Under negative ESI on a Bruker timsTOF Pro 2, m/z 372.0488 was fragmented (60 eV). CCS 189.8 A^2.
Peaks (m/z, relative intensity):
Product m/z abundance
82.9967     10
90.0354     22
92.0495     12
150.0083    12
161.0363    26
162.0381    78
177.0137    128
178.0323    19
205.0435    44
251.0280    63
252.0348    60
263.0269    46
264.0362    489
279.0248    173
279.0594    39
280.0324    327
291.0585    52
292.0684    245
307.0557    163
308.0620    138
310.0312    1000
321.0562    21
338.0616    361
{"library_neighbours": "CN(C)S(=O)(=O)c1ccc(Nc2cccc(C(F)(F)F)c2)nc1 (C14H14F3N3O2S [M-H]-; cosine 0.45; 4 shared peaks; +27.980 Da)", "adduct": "[M-H]-", "formula": "C17H15N3O3S2", "rdbe": "12", "smiles": "O=c1[nH]c(SCc2cccc([N+](=O)[O-])c2)nc2sc3c(c12)CCCC3"}
